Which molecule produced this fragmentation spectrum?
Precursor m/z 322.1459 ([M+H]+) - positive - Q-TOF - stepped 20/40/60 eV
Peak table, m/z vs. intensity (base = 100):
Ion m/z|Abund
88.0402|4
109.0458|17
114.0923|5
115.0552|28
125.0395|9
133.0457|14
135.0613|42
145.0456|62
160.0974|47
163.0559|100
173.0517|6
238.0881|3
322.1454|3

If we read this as [M+H]+, the neutral should be 322.1459 - 1.0073 = 321.1386 Da.
For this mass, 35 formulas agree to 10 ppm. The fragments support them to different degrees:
C18H16FN5 -1.1 ppm, 82%
C17H20FNO4 +3.1 ppm, 97%
C15H17F2N5O -4.6 ppm, 84%
C11H21FN5O3P +6.3 ppm, 75%
C12H23N3O5S +8.7 ppm, 68%
In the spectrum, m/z 88.0402 is attributed to C3H6NO2+ from C17H20FNO4, which C15H17F2N5O cannot reproduce.
Scoring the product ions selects C17H20FNO4 (mass error +3.1 ppm, RDBE 8).
Assigned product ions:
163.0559 C10H8FO+, loss of C7H13NO3
160.0974 C7H14NO3+, loss of C10H7FO
145.0456 C10H6F+, loss of C7H15NO4
135.0613 C9H8F+, loss of C8H13NO4
133.0457 C9H6F+, loss of C8H15NO4
114.0923 C6H12NO+, loss of C11H9FO3
109.0458 C7H6F+, loss of C10H15NO4; fluorobenzyl
Observed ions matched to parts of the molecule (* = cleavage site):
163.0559 *C(=O)C1CC1c1cccc(F)c1
160.0974 *N(CC(=O)O)C1CCOCC1
135.0613 *C1CC1c1cccc(F)c1
133.0457 *C1CC1c1cccc(F)c1
Compound: O1CCC(N(CC(=O)O)C(=O)C2CC2c2cccc(F)c2)CC1; Formula: C17H20FNO4
